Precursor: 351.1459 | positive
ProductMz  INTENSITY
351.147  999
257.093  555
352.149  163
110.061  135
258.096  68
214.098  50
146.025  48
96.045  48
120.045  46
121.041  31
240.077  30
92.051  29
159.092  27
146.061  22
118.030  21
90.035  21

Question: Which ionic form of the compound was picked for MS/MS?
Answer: [M+H]+
Question: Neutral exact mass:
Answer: 350.1379
Question: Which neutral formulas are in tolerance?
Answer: C19H18N4O3 (+2.1 ppm), C11H22F4N4O2S (-3.8 ppm), C12H26F3N2O2PS (-5.3 ppm), C9H24FN4O7P (+5.6 ppm); 74 CHNOPSFCl formulas within 10 ppm
Question: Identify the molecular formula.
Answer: C19H18N4O3
Question: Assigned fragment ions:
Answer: 257.093 C14H13N2O3+, 214.098 C12H12N3O+, 146.025 C8H4NO2+, 110.061 C6H8NO+, 96.045 C5H6NO+
Question: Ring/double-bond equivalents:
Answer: 13
Question: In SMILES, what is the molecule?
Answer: Cc1noc(C)c1CC(=O)Nc1cccc(C(=O)Nc2cccnc2)c1
Question: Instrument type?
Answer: Bruker timsTOF Pro 2
Question: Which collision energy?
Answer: 20/40/60 eV combined
Question: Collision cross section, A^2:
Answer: 184.1
